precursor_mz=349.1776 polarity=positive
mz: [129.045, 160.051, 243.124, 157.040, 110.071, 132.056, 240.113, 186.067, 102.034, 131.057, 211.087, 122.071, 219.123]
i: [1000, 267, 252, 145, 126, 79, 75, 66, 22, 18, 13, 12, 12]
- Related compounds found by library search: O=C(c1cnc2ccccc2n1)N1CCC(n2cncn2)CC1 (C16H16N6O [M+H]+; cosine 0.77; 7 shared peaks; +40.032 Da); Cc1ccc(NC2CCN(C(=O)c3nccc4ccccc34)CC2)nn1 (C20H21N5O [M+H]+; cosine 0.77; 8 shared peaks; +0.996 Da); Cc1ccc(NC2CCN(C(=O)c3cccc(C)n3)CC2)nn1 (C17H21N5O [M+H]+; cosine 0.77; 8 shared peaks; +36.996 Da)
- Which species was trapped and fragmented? [M+H]+
- Determine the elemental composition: C19H20N6O
- Suggested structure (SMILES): CN(c1cccnn1)C1CCN(C(=O)c2cnc3ccccc3n2)CC1
- Instrument: Bruker timsTOF Pro 2
- Energy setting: 40 eV
- CCS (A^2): 180.9
